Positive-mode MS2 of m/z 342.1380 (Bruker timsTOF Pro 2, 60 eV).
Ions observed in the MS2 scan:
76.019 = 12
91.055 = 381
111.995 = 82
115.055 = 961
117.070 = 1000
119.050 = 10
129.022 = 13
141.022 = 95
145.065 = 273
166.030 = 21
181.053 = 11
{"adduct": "[M+H]+", "formula": "C19H20ClN3O", "name": "N-[1-(3-chloropyridin-2-yl)pyrrolidin-3-yl]-2,3-dihydro-1H-indene-4-carboxamide", "smiles": "C1CC(NC(=O)c2cccc3c2CCC3)CN1c1ncccc1Cl"}
